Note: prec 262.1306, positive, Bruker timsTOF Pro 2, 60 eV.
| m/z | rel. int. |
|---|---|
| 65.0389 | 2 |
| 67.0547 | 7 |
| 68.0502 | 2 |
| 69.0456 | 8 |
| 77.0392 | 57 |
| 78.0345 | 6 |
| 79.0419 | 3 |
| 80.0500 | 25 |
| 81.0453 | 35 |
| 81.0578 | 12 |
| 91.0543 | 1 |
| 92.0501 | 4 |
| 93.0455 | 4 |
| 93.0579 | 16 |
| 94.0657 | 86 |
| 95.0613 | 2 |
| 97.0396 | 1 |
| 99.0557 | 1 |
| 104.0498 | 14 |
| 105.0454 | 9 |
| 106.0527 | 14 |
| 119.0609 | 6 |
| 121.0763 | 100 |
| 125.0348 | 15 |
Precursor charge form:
[M+H]+
Give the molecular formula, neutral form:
C12H15N5O2
In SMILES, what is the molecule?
Cn1cc(C(=O)NC2CCCc3cn[nH]c32)[nH]c1=O
